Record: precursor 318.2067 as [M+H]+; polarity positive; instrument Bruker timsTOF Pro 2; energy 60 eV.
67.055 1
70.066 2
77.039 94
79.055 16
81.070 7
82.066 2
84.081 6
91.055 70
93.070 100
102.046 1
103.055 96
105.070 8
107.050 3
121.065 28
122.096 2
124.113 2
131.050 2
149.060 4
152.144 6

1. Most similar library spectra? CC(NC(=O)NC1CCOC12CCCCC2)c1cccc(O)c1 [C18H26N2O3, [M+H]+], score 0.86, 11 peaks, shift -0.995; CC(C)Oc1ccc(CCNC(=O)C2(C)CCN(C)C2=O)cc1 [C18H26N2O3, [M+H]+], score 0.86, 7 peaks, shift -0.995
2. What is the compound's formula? C19H27NO3
3. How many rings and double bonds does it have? 7
4. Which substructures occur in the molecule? carboxylic acid; alcohol; tertiary amine; benzene ring; piperidine
5. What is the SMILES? Cc1ccccc1C(C(=O)O)N1CCC(O)C(C2CCCC2)C1
